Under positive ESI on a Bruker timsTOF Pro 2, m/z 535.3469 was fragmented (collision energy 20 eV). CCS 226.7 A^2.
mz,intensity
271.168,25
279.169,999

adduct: [2M+Na]+
formula: C13H24N2O3
fragments: 279.169 C13H24N2NaO3+
